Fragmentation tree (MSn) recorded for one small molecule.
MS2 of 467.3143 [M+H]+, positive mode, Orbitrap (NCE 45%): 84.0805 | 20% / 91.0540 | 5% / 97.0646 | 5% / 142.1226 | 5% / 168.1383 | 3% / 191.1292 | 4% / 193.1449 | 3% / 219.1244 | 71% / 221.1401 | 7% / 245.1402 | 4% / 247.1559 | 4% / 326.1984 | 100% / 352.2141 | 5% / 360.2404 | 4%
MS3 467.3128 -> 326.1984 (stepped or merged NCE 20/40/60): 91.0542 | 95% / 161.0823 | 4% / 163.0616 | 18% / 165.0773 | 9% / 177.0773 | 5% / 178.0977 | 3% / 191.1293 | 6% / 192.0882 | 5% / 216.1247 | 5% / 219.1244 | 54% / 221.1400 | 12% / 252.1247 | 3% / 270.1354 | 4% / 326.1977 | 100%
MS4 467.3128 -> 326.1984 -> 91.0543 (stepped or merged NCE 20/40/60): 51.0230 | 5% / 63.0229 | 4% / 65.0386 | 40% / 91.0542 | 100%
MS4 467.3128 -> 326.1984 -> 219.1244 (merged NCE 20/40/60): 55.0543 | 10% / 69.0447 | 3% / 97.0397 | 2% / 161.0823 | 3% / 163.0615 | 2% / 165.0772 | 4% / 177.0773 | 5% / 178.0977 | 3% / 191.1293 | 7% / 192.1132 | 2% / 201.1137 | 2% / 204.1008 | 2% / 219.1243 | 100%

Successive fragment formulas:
C26H39N6O2+ -(C8H15NO)-> C18H24N5O+ -(C11H17N5O)-> C7H7+
C26H39N6O2+ -(C8H15NO)-> C18H24N5O+ -(C7H9N)-> C11H15N4O+
Molecular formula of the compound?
C26H38N6O2
Structure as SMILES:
CC(C)CNc1nc(N2CCN(CC3CCCOC3)CC2)ncc1C(=O)NCc1ccccc1
